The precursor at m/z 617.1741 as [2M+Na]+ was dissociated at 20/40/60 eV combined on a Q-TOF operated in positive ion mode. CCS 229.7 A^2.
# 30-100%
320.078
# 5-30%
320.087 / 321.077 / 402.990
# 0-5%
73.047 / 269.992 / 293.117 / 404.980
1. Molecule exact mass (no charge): 297.0914
2. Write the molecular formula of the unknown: C16H12FN3O2
3. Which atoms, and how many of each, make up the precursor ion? C32H24F2N6NaO4+
4. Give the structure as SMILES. N#Cc1cccc(NC(=O)CNC(=O)c2ccc(F)cc2)c1
